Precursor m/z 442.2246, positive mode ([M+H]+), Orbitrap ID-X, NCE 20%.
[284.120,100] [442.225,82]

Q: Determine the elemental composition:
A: C23H28FN5O3
Q: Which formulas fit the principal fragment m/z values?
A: 284.120 C16H15FN3O+
Q: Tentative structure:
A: O=C(C1CCCN(c2ccc(-c3ccc(F)cc3)nn2)C1)N1CCN(C(=O)OCC)CC1
